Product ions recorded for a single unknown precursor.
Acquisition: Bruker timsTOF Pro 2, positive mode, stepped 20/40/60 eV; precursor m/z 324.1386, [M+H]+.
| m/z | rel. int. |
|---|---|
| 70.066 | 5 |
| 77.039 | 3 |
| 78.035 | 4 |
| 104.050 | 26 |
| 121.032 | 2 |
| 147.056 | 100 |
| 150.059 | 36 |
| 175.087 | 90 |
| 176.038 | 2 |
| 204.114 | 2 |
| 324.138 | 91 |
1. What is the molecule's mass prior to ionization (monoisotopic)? 323.1304
2. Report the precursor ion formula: C15H22N3O3S+
3. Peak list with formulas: 175.087 C10H11N2O+, 150.059 C5H12NO2S+, 147.056 C8H7N2O+, 104.050 C7H6N+, 70.066 C4H8N+
4. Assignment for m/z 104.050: C7H6N+
5. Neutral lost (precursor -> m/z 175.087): C5H11NO2S
6. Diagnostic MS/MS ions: 70.066 = pyrrolinium (proline/pyrrolidine immonium)
7. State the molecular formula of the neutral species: C15H21N3O3S
8. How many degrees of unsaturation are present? 7
9. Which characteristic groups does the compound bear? urea; pyridine; pyrrolidine
10. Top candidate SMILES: CS(=O)(=O)C1CCN(C(=O)Nc2ccc(C3CCC3)cn2)C1
11. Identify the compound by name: N-(5-cyclobutylpyridin-2-yl)-3-methanesulfonylpyrrolidine-1-carboxamide
